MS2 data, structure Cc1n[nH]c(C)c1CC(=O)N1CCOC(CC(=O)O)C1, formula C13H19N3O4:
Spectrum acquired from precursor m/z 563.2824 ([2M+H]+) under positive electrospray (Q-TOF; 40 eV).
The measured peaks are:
MZ: [109.0761, 137.0711, 146.0809, 282.1456]
height: [117, 60, 55, 999]
CCS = 229.9
